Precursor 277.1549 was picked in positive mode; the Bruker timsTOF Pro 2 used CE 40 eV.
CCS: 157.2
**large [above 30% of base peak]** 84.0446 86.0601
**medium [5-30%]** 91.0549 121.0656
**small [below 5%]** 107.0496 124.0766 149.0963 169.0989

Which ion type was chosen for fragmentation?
[M+H]+
Composition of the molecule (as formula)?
C15H20N2O3
Compound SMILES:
Cc1ccccc1OCC(C)NC(=O)C1CCC(=O)N1
